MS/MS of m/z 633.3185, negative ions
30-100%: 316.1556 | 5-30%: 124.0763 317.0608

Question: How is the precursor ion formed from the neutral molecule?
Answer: [2M-H]-
Question: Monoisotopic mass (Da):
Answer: 317.1627
Question: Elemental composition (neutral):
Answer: C18H23NO4
Question: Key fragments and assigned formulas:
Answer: 316.1556 C18H22NO4-; 124.0763 C7H10NO-
Question: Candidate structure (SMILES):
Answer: COc1ccccc1CC(CNC(=O)C1CC1C1CC1)C(=O)O
Question: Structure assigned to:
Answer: 3-({[1,1'-bi(cyclopropane)]-2-yl}formamido)-2-[(2-methoxyphenyl)methyl]propanoic acid
Question: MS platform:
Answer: Bruker timsTOF Pro 2
Question: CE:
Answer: stepped 20/40/60 eV
Question: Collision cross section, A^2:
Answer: 251.5
